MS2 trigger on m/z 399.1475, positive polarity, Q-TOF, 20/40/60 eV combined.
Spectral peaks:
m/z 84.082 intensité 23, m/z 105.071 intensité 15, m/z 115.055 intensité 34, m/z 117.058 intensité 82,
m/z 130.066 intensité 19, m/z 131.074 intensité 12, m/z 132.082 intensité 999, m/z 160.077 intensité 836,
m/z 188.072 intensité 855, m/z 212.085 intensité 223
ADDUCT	[M+H]+
PRECURSOR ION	C22H24ClN2O3+
DIAGNOSTIC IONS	84.082 = tetrahydropyridinium (piperidine type)
FORMULA	C22H23ClN2O3
GROUPS	amide; lactam; benzene ring; piperidine; aryl chloride
SMILES	O=C(CN1C(=O)CCc2ccccc21)N1CCC(Oc2ccccc2Cl)CC1
